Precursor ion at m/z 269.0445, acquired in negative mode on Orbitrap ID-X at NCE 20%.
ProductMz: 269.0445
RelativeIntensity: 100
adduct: [M-H]-
candidate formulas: C10H19ClO2S2 (+1.0 ppm), C7H14N2O7S (-1.5 ppm), C8H7FN6O4 (+1.8 ppm), C9H3FN10 (-3.1 ppm), C15H10O5 (-3.9 ppm); 19 CHNOPSFCl formulas within 5 ppm
formula: C15H10O5
